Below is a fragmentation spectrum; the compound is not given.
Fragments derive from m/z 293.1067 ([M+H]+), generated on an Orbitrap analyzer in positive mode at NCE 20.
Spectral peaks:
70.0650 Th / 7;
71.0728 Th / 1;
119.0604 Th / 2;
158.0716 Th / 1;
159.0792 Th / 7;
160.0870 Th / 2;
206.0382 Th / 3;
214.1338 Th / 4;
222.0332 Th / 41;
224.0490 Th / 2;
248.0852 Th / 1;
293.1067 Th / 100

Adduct [M+H]+ -> M = 293.1067 - 1.0073 = 292.0994 Da
Q: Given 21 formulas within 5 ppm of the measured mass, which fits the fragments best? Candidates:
C13H16N4O2S +0.1 ppm, 100%
C11H10F2N8 -0.8 ppm, 89%
C13H13F5N2 -1.6 ppm, 87%
C11H18FN2O4P +2.1 ppm, 81%
Note: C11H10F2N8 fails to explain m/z 206.0382, but C13H16N4O2S accounts for it as C9H8N3OS+.
The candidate C13H16N4O2S wins on explained fragment intensity; error +0.1 ppm, RDBE 8.
Peak-by-peak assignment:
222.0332 C9H8N3O2S+, loss of C4H9N
159.0792 C9H9N3+, loss of C4H8NO2S
70.0650 C4H8N+, loss of C9H9N3O2S
Interpreted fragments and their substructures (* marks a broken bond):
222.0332 *S(=O)(=O)c1cnn(-c2cc(C)ccn2)c1
159.0792 *c1cnn(-c2cc(C)ccn2)c1
70.0650 *NC1(C)CC1
This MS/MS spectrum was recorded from Cc1ccnc(-n2cc(S(=O)(=O)NC3(C)CC3)cn2)c1, which has the formula C13H16N4O2S.
